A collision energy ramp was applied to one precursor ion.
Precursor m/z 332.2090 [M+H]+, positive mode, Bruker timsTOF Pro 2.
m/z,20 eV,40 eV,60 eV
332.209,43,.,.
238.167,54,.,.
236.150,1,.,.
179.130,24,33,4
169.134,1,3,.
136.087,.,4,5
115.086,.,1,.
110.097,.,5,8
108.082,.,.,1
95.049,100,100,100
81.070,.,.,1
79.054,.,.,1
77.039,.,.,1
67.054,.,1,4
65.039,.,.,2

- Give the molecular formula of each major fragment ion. 238.167 C11H20N5O+; 179.130 C9H15N4+; 95.049 C6H7O+
- What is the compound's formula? C17H25N5O2
- Proposed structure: Cc1ccc(CN(C)C(=O)CN2CCCC(Cn3cncn3)C2)o1
